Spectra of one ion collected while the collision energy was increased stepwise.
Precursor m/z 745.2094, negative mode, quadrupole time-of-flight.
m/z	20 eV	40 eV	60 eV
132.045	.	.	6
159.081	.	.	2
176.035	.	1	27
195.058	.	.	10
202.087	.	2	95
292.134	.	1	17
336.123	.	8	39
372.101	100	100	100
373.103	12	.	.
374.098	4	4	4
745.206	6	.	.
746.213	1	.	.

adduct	[2M-H]-
fragments	372.101 C20H19ClNO4-, 336.123 C20H18NO4-, 292.134 C19H18NO2-, 202.087 C12H12NO2-, 176.035 C9H6NO3-
formula	C20H20ClNO4
smiles	O=C(O)c1cccc(CNC(=O)C2(c3ccccc3Cl)CCOCC2)c1
